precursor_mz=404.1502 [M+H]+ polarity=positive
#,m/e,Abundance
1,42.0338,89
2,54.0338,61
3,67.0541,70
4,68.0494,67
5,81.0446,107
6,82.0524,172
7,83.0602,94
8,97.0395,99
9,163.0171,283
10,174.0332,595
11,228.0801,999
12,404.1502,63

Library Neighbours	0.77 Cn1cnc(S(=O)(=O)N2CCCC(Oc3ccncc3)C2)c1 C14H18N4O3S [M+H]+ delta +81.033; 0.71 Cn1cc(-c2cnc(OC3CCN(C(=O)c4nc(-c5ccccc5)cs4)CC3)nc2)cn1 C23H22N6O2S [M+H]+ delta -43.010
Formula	C17H21N7O3S
Precursor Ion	C17H22N7O3S+
Smiles	Cn1cc(-c2cnc(OC3CCN(S(=O)(=O)c4nccn4C)CC3)nc2)cn1
Instrument	Orbitrap ID-X, MSn scans merged into one pseudo-MS2
Collision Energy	merged NCE 15/20/40/60
